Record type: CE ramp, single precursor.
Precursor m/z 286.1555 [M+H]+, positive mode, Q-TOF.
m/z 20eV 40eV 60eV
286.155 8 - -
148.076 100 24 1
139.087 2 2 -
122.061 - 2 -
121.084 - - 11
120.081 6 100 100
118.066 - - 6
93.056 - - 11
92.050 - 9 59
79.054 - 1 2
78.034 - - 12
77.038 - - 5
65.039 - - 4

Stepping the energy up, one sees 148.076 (C9H10NO+) lose its lead to 120.081 (C8H10N+).
FRAGMENTS: 148.076 C9H10NO+, 120.081 C8H10N+, 92.050 C6H6N+, 78.034 C5H4N+
FORMULA: C16H19N3O2
SMILES: O=C(CCCc1ccccn1)NCc1cccc(CO)n1
NAME: N-{[6-(hydroxymethyl)pyridin-2-yl]methyl}-4-(pyridin-2-yl)butanamide
